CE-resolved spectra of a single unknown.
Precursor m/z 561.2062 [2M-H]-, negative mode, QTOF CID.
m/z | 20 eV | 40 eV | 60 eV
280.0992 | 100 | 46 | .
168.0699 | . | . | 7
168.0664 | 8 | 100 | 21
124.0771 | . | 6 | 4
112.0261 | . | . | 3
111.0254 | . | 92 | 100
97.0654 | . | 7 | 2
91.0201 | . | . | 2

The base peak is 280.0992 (C14H15FNO4-) when the collision energy is low and 111.0254 (C6H4FO-) when it is high.
FRAGMENTS: 280.0992 C14H15FNO4-; 168.0664 C8H10NO3-; 111.0254 C6H4FO-
FORMULA: C14H16FNO4
SMILES: C1C(C(=O)O)C1C(=O)NCC(C)Oc1ccccc1F
